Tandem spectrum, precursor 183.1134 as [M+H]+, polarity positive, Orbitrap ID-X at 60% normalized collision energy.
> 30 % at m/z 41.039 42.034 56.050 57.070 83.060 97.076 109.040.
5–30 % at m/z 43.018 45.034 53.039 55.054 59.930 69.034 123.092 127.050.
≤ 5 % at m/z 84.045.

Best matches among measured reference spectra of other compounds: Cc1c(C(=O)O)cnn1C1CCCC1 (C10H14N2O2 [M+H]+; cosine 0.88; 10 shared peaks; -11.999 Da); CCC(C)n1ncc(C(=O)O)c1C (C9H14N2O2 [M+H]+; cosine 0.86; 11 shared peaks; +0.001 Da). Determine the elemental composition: C9H14N2O2. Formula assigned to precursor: C9H15N2O2+. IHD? 4. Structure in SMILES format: Cc1c(C(=O)O)cnn1CC(C)C.
